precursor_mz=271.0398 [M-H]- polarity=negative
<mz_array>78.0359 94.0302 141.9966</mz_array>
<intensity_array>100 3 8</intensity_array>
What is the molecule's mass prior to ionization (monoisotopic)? 272.0467
Candidate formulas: C10H12N2O5S (+1.4 ppm), C11H8N6OS (-3.5 ppm), C8H9ClF4N4 (+6.9 ppm); 44 CHNOPSFCl formulas within 10 ppm
From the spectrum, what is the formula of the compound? C10H12N2O5S
Give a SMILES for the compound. O=C(O)C1CC(O)CN1S(=O)(=O)c1cccnc1
Which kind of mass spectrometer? Bruker timsTOF Pro 2
Which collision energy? 60 eV
